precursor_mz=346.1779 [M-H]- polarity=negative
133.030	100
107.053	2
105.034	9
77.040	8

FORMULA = C18H25N3O4
PRECURSOR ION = C18H24N3O4-
FRAGMENTS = 133.030 C8H5O2-, 105.034 C7H5O-, 77.040 C6H5-
GROUPS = amide; phenol; tertiary amine; benzene ring; piperazine; morpholine
SMILES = O=C(Cc1ccccc1O)N1CCN(C(=O)CN2CCOCC2)CC1
INSTRUMENT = Bruker timsTOF Pro 2
COLLISION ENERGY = 60 eV
CCS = 183.1
